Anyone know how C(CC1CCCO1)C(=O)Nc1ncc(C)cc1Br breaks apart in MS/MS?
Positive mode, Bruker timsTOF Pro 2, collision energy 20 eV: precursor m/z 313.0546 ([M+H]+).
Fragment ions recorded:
strong (> 30 %) | 127.076 [C7H11O2+]
medium (5–30 %) | 85.029 [C4H5O2+],186.988 [C6H8BrN2+],313.055 [C13H18BrN2O2+]
weak (≤ 5 %) | 81.070 [C6H9+],109.065 [C7H9O+]
CCS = 157.5
